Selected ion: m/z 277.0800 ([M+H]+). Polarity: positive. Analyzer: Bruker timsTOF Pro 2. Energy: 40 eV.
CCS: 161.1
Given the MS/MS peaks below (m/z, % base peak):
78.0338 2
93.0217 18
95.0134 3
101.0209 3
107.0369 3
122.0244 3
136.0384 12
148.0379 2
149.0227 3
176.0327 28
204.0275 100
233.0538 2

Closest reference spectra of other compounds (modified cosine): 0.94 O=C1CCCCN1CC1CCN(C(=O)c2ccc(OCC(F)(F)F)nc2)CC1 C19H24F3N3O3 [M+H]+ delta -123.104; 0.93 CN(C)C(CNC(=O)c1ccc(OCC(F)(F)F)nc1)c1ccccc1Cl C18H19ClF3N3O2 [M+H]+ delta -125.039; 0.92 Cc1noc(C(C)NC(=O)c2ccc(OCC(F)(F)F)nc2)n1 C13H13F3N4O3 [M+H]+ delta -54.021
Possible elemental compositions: C14H13FN2OS (-2.0 ppm), C11H11F3N2O3 (+2.0 ppm), C17H12N2S (+2.2 ppm), C9H16F3O4P (-4.0 ppm); 36 CHNOPSFCl formulas within 10 ppm
Candidate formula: C11H11F3N2O3
For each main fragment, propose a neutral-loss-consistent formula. 204.0275 C8H5F3NO2+, 176.0327 C7H5F3NO+, 136.0384 C7H6NO2+
Identify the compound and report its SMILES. O=C(c1ccc(OCC(F)(F)F)nc1)N1CC(O)C1
